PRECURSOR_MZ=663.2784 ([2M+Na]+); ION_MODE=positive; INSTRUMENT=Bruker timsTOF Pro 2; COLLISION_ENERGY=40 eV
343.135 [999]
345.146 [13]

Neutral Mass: 320.1449
Formula: C16H18F2N4O
Precursor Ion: C32H36F4N8NaO2+
